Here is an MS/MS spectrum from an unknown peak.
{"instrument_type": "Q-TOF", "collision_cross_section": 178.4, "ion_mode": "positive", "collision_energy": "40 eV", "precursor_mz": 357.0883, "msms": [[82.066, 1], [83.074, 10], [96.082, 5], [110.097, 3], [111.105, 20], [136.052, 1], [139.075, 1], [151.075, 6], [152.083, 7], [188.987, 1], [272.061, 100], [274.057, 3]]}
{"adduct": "[M+H]+", "formula": "C15H18Cl2N4O2", "name": "5-{1-[2-(2,4-dichlorophenoxy)ethyl]piperidin-2-yl}-2,3-dihydro-1H-1,2,4-triazol-3-one", "smiles": "[nH]1[nH]c(=O)nc1C1CCCCN1CCOc1ccc(Cl)cc1Cl"}
